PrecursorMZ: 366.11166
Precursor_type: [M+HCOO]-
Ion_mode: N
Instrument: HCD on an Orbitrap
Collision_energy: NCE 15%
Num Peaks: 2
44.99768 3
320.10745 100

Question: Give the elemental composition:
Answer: C15H19N3O3S
Question: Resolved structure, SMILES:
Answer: C1CCCCC1(O)CNC(=O)Cn1cnc2sccc2c1=O
